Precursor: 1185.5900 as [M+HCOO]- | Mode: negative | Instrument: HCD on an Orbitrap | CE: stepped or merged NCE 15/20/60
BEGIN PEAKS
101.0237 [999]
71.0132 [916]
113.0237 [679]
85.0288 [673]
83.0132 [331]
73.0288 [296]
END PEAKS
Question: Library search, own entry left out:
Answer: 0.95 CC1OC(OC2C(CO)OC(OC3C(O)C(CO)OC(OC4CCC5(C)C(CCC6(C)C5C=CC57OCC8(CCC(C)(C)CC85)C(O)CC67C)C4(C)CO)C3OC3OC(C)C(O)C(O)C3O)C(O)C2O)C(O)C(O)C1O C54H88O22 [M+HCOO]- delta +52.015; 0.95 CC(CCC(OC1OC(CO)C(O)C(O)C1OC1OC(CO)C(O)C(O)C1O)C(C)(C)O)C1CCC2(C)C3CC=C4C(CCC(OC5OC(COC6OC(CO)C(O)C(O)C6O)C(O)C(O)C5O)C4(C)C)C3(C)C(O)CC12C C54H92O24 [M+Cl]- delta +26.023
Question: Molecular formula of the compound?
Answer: C54H92O25
Question: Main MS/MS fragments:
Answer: 85.0288 C4H5O2-, 83.0132 C4H3O2-, 73.0288 C3H5O2-, 71.0132 C3H3O2-
Question: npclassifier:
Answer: Terpenoids > Triterpenoids
Question: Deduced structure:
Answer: CC(COC1OC(CO)C(O)C(O)C1O)C1CCC2(CCC3(C)C(CCC4C5(C)CCC(OC6OC(CO)C(O)C(O)C6OC6OC(CO)C(O)C(O)C6O)C(C)(COC6OC(CO)C(O)C(O)C6O)C5CCC43C)C2O)CO1
Question: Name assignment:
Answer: Hosenkoside K
